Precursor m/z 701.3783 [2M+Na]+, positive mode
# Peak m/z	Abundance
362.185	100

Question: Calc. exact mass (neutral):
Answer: 339.1947
Question: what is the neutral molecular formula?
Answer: C20H25N3O2
Question: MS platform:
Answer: Bruker timsTOF Pro 2
Question: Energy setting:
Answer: stepped 20/40/60 eV
Question: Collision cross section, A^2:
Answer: 252.7
